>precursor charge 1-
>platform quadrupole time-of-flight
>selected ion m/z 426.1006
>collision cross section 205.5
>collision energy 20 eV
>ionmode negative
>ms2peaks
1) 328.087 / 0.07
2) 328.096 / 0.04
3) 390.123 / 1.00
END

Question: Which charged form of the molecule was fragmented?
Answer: [M+Cl]-
Question: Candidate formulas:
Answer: C10H24ClFN7O4P (+3.1 ppm), C19H22ClN3O4 (+3.4 ppm), C17H22ClN7S (-8.7 ppm); 124 CHNOPSFCl formulas within 10 ppm
Question: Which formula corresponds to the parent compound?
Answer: C19H22ClN3O4
Question: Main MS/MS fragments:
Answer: 390.123 C19H21ClN3O4-
Question: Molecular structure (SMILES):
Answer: O=C(Nc1ccnc(Oc2ccccc2Cl)c1)N1CCCC(OCCO)C1
